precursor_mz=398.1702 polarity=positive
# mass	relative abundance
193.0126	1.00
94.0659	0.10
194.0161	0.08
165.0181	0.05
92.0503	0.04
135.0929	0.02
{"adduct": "[M+H]+", "formula": "C22H24FN3OS", "fragments": "193.0126 C10H6FOS+; 165.0181 C9H6FS+", "groups": "amide, tertiary amine, benzene ring, pyridine, pyrrolidine, thiophene, aryl fluoride", "smiles": "Cc1c(C(=O)N2CCC(CN(C)Cc3cccnc3)C2)sc2cccc(F)c12", "name": "{[1-(4-fluoro-3-methyl-1-benzothiophene-2-carbonyl)pyrrolidin-3-yl]methyl}(methyl)[(pyridin-3-yl)methyl]amine", "instrument": "Bruker timsTOF Pro 2", "collision_energy": "40 eV", "ccs": "190.6"}
